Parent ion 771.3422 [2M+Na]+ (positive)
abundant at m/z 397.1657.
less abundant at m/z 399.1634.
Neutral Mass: 374.1761
Formula: C21H27ClN2O2
Precursor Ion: C42H54Cl2N4NaO4+
Instrument: Bruker timsTOF Pro 2
Collision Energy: 40 eV
Ccs: 283.2
